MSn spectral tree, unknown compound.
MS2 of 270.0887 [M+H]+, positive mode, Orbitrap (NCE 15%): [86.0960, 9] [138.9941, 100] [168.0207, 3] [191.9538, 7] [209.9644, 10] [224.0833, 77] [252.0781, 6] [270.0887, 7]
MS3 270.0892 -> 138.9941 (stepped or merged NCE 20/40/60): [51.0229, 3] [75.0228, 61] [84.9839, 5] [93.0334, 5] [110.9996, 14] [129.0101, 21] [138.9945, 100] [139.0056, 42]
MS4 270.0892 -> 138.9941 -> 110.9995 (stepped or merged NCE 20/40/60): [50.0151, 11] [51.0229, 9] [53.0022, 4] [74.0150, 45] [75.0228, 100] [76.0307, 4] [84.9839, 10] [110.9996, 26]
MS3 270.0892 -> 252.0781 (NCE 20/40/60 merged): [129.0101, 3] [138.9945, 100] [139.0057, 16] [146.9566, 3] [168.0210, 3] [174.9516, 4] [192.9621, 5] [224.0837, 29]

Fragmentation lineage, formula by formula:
C13H17ClNO3+ -(C6H13NO2)-> C7H4ClO+ -(CO)-> C6H4Cl+
C13H17ClNO3+ -(H2O)-> C13H15ClNO2+
formula	C13H16ClNO3
smiles	CC(C)CC(NC(=O)c1ccccc1Cl)C(=O)O
